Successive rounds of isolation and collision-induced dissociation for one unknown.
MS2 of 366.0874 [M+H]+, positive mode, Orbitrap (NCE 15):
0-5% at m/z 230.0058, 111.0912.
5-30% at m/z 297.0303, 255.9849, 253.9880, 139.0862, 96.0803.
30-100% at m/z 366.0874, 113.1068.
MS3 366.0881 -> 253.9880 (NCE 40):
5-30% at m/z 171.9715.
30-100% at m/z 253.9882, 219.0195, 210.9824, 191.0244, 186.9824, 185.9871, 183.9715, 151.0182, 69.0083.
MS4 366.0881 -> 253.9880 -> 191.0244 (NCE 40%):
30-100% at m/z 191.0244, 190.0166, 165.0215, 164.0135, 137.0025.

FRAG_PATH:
C16H18Cl2N5O+ -(C6H12N2)-> C10H6Cl2N3O+ -(CClO)-> C9H6ClN3+
Q: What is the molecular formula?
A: C16H17Cl2N5O
Q: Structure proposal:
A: O=C(NCCN1CC=CC1)Nc1ccn(-c2ccc(Cl)cc2Cl)n1
